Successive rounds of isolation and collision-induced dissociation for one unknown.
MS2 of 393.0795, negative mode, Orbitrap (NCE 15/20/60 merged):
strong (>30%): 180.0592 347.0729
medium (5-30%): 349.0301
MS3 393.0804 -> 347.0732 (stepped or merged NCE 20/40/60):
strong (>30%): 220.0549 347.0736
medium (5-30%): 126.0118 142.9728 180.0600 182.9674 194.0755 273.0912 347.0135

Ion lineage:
C17H18ClN4O3S- -(CH2O2)-> C16H16ClN4OS-
Ionized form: [M+HCOO]-. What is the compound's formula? C16H17ClN4OS. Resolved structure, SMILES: O=C(CSc1ccc(N2CCCC2)nn1)Nc1ccc(Cl)cc1. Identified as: N~1~-(4-CHLOROPHENYL)-2-{[6-(1-PYRROLIDINYL)-3-PYRIDAZINYL]SULFANYL}ACETAMIDE.
